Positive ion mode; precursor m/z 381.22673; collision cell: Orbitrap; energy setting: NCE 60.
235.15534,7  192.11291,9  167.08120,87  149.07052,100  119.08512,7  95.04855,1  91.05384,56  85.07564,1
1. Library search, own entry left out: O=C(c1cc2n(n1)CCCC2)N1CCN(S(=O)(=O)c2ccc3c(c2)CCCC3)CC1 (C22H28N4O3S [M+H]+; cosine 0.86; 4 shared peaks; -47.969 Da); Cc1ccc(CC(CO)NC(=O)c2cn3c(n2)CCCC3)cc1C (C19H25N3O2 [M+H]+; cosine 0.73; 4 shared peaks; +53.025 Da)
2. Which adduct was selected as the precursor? [M+H]+
3. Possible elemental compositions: C10H25F5N10 (+2.8 ppm), C14H29F5N4O2 (-4.2 ppm), C22H28N4O2 (-4.7 ppm); 22 CHNOPSFCl formulas within 5 ppm
4. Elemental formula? C22H28N4O2
5. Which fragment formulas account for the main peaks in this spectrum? 235.15534 C12H19N4O+; 192.11291 C10H14N3O+; 149.07052 C8H9N2O+; 119.08512 C9H11+; 91.05384 C7H7+
6. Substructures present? amide; benzene ring; piperazine; pyrazole
7. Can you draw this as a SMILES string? c1c(C(=O)N2CCN(C(=O)C(CC)c3ccccc3)CC2)nn2c1CCCC2
